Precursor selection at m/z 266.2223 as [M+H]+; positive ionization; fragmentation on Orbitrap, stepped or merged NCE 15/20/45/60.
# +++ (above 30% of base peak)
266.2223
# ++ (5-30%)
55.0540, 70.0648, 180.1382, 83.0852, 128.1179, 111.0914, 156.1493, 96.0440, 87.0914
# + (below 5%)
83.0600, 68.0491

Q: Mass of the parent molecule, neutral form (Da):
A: 265.2154
Q: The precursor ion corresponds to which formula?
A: C15H28N3O+
Q: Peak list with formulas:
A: 180.1382 C11H18NO+; 128.1179 C6H14N3+; 83.0852 C6H11+; 70.0648 C4H8N+; 55.0540 C4H7+
Q: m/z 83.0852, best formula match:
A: C6H11+
Q: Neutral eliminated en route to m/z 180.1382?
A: C4H10N2
Q: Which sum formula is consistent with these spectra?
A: C15H27N3O
Q: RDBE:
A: 4
Q: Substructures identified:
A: amide, secondary amine, tertiary amine, piperazine, pyrrolidine
Q: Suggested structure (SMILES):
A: O=C(CC1CCCC1)N1CCC(N2CCNCC2)C1
